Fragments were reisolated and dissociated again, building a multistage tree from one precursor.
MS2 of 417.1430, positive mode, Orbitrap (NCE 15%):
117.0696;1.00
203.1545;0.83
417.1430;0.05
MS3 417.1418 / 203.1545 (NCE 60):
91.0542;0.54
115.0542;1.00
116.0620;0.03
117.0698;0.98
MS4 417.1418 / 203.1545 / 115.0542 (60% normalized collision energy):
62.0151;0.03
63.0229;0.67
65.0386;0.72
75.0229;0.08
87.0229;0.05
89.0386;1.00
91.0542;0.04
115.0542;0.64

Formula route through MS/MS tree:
C20H25N4O2S2+, minus C7H6N2O2S2 gives C13H19N2+, minus C4H12N2 gives C9H7+
What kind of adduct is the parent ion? [M+H]+
What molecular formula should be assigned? C20H24N4O2S2
SMILES: NS(=O)(=O)c1ccc(NC(=S)N2CCN(CC=Cc3ccccc3)CC2)cc1
